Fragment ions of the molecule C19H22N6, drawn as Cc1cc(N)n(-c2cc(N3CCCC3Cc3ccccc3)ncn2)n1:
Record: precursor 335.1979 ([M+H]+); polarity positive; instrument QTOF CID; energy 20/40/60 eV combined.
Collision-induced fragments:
m/z,I
163.099,0.05
189.102,0.07
201.113,0.10
202.110,0.18
215.105,0.06
243.136,0.06
335.200,1.00
CCS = 176.3
